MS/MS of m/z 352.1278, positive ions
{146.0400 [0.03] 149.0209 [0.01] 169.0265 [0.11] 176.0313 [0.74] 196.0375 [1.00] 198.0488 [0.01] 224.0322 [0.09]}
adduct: [M+H]+
neutral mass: 351.1195
formula: C17H16F3N3O2
fragments: 224.0322 C11H5F3NO+, 196.0375 C10H5F3N+
rdbe: 10
groups: amide; lactam; benzene ring; pyridine; trifluoromethyl
smiles: c12ccccc1c(C(F)(F)F)c(C(=O)NCC1CCCC(=O)N1)cn2
instrument: Bruker timsTOF Pro 2
collision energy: 60 eV
ccs: 178.8
